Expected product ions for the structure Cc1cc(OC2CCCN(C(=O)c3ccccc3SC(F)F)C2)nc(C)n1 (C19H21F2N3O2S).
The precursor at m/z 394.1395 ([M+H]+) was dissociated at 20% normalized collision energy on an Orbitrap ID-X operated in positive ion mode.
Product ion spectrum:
{"Mz": [270.0760, 187.0022, 125.0705, 114.0711, 250.0696, 394.1398], "I": [100.0, 16.2, 15.2, 6.0, 5.5, 4.8], "ann": ["C13H14F2NOS+", "C8H5F2OS+", "C6H9N2O+", "", "C13H13FNOS+", "C19H22F2N3O2S+"]}
